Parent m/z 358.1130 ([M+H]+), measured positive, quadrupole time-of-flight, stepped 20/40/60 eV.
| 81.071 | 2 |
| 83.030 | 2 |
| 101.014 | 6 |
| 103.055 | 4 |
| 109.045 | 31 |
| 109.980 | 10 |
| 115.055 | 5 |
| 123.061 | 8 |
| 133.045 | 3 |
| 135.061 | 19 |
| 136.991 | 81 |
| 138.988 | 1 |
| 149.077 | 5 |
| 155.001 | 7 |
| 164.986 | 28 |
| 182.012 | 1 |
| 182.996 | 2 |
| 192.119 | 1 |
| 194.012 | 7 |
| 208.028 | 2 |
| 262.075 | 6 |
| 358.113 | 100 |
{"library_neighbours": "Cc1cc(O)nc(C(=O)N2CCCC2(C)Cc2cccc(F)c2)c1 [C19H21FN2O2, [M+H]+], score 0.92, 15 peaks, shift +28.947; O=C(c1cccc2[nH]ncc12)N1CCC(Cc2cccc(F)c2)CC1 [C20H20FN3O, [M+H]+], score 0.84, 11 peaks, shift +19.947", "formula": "C19H17ClFN3O", "fragments": "164.986 C7H2ClN2O+, 136.991 C6H2ClN2+, 135.061 C9H8F+, 123.061 C8H8F+, 109.045 C7H6F+", "smiles": "c1cc(C2CCCN(C(=O)c3ncc(C#N)cc3Cl)CC2)ccc1F"}
